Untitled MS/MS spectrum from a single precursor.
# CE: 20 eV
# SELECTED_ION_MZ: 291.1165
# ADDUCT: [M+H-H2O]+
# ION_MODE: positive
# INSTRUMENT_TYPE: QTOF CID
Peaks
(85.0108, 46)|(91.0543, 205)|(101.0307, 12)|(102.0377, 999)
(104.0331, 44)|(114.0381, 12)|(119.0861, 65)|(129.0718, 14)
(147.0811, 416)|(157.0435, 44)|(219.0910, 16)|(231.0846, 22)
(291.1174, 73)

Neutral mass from [M+H-H2O]+: 291.1165 + 17.0033 = 308.1198 Da.
43 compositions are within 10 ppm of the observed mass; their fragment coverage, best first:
C15H20N2O3S +1.1 ppm, 96%
C8H17FN8O2S +6.1 ppm, 96%
C12H21FN2O4S -2.7 ppm, 95%
C9H21N6O2PS +4.4 ppm, 94%
Fragment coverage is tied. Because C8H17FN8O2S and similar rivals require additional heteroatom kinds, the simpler C15H20N2O3S is chosen (+1.1 ppm; RDBE 7).
Fragment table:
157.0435 C6H9N2OS+, loss of C9H10O
147.0811 C10H11O+, loss of C5H8N2OS
119.0861 C9H11+, loss of C6H8N2O2S
102.0377 C4H8NS+, loss of C11H11NO2
91.0543 C7H7+, loss of C8H12N2O2S; benzyl/tropylium
85.0108 C4H5S+, loss of C11H14N2O2
Compound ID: 3-(1-oxo-1lambda4-thiolan-3-yl)-1-{[2-(prop-2-en-1-yloxy)phenyl]methyl}urea; molecular formula C15H20N2O3S; SMILES C=CCOc1ccccc1CNC(=O)NC1CCS(=O)C1
FYI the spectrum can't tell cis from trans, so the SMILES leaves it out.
